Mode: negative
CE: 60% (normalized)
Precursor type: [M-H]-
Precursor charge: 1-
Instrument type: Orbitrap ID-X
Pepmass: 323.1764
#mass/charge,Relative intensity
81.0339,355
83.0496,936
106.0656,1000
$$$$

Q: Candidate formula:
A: C20H24N2O2
Q: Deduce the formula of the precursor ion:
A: C20H23N2O2-
Q: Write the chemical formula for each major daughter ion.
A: 106.0656 C7H8N-; 83.0496 C5H7O-; 81.0339 C5H5O-
Q: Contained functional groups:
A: amide; benzene ring
Q: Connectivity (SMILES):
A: C(CCC(=O)Nc1cccc(C)c1)CC(=O)Nc1cccc(C)c1
